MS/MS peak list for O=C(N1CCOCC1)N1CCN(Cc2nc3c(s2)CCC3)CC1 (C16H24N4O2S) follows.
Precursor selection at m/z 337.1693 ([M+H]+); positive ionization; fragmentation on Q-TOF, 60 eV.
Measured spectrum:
70.030 ... 3 (C3H4NO+)
77.040 ... 2
94.066 ... 6
97.012 ... 37
104.051 ... 2
105.058 ... 4
111.027 ... 9
114.056 ... 12 (C5H8NO2+)
138.038 ... 100 (C7H8NS+)
CCS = 180.3
